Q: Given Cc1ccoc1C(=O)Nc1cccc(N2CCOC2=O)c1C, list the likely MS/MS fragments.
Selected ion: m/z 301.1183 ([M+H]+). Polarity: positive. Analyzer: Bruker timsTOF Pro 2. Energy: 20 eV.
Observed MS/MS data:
Major [above 30% of base peak]: 219.077 [C11H11N2O3+]	301.119 [C16H17N2O4+] | Moderate [5-30%]: 83.050 [C5H7O+]	109.029 [C6H5O2+] | Minor [below 5%]: 283.109 [C16H15N2O3+]	175.087 [C10H11N2O+]	191.082 [C10H11N2O2+]	147.092 [C9H11N2+]
CCS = 167.8
